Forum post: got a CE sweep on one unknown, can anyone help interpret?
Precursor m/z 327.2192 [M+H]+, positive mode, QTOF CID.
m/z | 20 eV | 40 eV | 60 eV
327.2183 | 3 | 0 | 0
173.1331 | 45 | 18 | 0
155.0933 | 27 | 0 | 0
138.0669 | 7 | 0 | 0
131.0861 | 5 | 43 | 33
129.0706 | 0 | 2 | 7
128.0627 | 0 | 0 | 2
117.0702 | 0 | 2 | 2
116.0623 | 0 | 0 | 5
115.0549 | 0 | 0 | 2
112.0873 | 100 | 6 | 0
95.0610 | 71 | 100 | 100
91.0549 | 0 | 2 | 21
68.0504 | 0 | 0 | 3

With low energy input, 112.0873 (C5H10N3+) is the prominent product ion; with high energy input, 95.0610 (C5H7N2+) is.
Assign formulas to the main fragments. 173.1331 C13H17+; 155.0933 C6H11N4O+; 131.0861 C10H11+; 112.0873 C5H10N3+; 95.0610 C5H7N2+; 91.0549 C7H7+
Which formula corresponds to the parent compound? C19H26N4O
Which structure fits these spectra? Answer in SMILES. CC(C)c1ccc2c(c1)C(NC(=O)NCc1cn(C)cn1)CCC2
Library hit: 3-[(1-methyl-1H-imidazol-4-yl)methyl]-1-[(1S)-7-(propan-2-yl)-1,2,3,4-tetrahydronaphthalen-1-yl]urea
